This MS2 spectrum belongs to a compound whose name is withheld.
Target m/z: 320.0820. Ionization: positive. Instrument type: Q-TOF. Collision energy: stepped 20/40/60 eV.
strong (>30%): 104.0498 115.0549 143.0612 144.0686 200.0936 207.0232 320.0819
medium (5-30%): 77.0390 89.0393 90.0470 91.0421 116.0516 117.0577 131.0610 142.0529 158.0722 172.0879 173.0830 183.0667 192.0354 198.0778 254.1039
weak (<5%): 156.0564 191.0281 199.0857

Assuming [M+H]+, subtracting the adduct gives 320.0820 - 1.0073 = 319.0747 Da for the neutral.
formula_candidates=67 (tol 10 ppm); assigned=C13H13N5O3S; error=+2.5 ppm; rdbe=10
Can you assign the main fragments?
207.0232 C9H7N2O2S+, loss of C4H7N3O
191.0281 C9H7N2OS+, loss of C4H7N3O2
144.0686 C9H8N2+, loss of C4H6N3O3S
143.0612 C9H7N2+, loss of C4H7N3O3S
77.0390 C6H5+, loss of C7H9N5O3S; phenyl
Rough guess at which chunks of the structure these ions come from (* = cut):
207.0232 *S(=O)(=O)c1cnn(-c2ccccc2)c1
144.0686 *c1cnn(-c2ccccc2)c1
143.0612 *c1cnn(-c2ccccc2)c1
77.0390 *c1ccccc1
The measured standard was N-(5-ethyl-1,2,4-oxadiazol-3-yl)-1-phenyl-1H-pyrazole-4-sulfonamide (C13H13N5O3S), SMILES CCc1nc(NS(=O)(=O)c2cnn(-c3ccccc3)c2)no1.
